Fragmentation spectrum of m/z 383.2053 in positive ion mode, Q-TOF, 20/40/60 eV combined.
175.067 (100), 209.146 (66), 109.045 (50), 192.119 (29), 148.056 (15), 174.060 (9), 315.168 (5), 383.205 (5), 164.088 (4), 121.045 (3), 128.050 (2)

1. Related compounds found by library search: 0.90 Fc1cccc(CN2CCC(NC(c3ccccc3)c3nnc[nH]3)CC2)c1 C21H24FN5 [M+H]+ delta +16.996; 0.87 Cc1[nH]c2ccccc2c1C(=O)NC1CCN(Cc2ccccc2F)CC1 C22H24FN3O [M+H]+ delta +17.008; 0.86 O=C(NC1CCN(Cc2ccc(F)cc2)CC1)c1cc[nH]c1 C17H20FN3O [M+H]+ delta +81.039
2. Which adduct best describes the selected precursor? [M+H]+
3. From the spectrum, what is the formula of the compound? C22H24F2N4
4. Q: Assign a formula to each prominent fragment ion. 209.146 C12H18FN2+, 175.067 C10H8FN2+, 109.045 C7H6F+
5. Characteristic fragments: 109.045 = fluorobenzyl
6. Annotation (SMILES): Fc1ccc(CN2CCC(NC(c3ccc(F)cc3)c3ncc[nH]3)CC2)cc1
